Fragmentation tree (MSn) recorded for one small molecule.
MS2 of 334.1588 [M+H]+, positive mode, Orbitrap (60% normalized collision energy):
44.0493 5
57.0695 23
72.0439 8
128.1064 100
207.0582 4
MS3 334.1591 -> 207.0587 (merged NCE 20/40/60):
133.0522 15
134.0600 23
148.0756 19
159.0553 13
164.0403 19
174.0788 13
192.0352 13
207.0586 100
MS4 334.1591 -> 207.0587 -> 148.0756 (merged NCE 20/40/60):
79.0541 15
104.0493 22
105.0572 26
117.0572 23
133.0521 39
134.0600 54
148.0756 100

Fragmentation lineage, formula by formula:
C17H24N3O2S+ -(C7H13NO)-> C10H11N2OS+ -(CHNS)-> C9H10NO+
Formula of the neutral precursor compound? C17H23N3O2S. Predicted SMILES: COc1ccc(-c2cnc(SCCNC(=O)C(C)(C)C)[nH]2)cc1.
